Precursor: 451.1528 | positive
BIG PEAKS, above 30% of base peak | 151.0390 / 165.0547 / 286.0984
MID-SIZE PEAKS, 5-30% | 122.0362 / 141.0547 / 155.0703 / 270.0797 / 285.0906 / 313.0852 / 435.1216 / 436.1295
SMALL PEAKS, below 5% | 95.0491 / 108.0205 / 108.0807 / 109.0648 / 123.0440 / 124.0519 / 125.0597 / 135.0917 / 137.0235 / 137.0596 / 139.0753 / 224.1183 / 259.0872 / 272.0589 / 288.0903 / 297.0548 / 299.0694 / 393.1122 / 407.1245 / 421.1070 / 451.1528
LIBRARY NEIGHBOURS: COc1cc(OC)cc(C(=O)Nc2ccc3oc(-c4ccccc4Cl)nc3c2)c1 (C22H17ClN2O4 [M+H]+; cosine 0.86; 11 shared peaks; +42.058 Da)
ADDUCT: [M+H]+
NEUTRAL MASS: 450.1459
FORMULA: C24H23ClN4O3
RDBE: 15
GROUPS: amide, methoxy, aniline nitrogen, benzene ring, imidazole, aryl chloride
SMILES: COc1cc(OC)cc(C(=O)Nc2ccc(Cl)c(-c3nc4ccc(N(C)C)cc4[nH]3)c2)c1
NAME: HhAntag
INSTRUMENT: Orbitrap ID-X
COLLISION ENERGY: NCE 60%
